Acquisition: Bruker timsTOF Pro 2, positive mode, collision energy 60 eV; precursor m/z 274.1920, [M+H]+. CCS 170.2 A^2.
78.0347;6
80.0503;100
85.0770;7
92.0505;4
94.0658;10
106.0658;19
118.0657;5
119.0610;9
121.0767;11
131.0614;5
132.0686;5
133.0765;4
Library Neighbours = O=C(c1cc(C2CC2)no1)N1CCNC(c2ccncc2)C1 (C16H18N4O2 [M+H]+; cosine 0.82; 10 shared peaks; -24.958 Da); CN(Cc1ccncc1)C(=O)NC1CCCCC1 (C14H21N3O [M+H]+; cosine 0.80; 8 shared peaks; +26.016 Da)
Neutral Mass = 273.1841
Formula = C16H23N3O
Fragments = 121.0767 C7H9N2+, 106.0658 C7H8N+, 80.0503 C5H6N+
Groups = amide; secondary amine; pyridine; piperazine
Smiles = CC1(C)CC(C(=O)N2CCNC(c3cccnc3)C2)C1
Name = 1-(3,3-dimethylcyclobutanecarbonyl)-3-(pyridin-3-yl)piperazine
